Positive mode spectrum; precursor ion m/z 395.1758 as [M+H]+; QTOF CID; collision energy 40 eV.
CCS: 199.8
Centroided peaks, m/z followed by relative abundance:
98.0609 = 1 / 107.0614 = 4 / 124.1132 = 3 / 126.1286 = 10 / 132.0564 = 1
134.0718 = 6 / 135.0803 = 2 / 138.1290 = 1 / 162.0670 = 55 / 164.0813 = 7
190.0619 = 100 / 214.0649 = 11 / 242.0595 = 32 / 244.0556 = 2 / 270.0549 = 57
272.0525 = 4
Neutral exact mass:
394.1675
MS2 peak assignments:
242.0595 C9H12N3O3S+; 190.0619 C9H8N3O2+; 164.0813 C8H10N3O+; 162.0670 C8H8N3O+; 126.1286 C8H16N+
Seeing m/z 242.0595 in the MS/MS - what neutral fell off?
C9H15NO
Neutral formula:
C18H26N4O4S
Rings/DBs:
8
Substructure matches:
amide, sulfonamide, pyrimidine
What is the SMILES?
CS(=O)(=O)N1CCc2c(ncn(CC(=O)N(C3CCCC3)C3CC3)c2=O)C1
